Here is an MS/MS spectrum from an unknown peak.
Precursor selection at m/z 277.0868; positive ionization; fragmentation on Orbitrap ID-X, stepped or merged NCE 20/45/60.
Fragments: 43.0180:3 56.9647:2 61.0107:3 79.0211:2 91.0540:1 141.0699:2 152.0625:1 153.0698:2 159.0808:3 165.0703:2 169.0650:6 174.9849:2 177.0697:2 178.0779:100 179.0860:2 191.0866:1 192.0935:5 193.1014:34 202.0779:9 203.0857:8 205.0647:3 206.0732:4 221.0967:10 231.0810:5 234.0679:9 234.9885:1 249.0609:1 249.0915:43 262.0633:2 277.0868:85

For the [M+H]+ case the neutral comes to 277.0868 - 1.0073 = 276.0795 Da.
Exam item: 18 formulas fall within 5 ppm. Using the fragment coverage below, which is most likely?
C9H14FN4O3P +2.8 ppm, 95%
C18H12O3 +3.2 ppm, 96%
C8H10F2N6O3 +4.6 ppm, 96%
Coverage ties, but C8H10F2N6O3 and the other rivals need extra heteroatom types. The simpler C18H12O3 is right (+3.2 ppm; RDBE 13).
The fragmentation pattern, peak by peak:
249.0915 C17H13O2+, loss of carbon monoxide (CO)
234.0679 C16H10O2+, loss of C2H3O
231.0810 C17H11O+, loss of CH2O2
221.0967 C16H13O+, loss of C2O2
203.0857 C16H11+, loss of C2H2O3
202.0779 C16H10+, loss of C2H3O3
193.1014 C15H13+, loss of C3O3
178.0779 C14H10+, loss of C4H3O3
169.0650 C12H9O+, loss of C6H4O2
Pieces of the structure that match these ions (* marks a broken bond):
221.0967 *c1c(C)coc1-c1ccc2c(C)cccc2c1*
169.0650 *C(=O)c1c(*)ccc2c(C)cccc12
Compound: Tanshinone I. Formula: C18H12O3. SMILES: Cc1coc2c1C(=O)C(=O)c1c-2ccc2c(C)cccc12.
What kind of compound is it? Diterpenoids
